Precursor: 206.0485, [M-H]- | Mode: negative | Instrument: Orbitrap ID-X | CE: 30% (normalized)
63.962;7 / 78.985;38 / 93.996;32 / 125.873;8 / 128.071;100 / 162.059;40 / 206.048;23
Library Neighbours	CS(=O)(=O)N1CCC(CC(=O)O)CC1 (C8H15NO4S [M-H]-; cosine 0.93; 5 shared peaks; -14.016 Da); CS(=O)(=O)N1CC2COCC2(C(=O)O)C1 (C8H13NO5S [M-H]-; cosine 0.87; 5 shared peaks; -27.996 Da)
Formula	C7H13NO4S
Fragments	162.059 C6H12NO2S-, 128.071 C6H10NO2-, 93.996 CH4NO2S-, 78.985 CH3O2S-, 63.962 O2S-
Smiles	CS(=O)(=O)N1CCC(C(=O)O)CC1
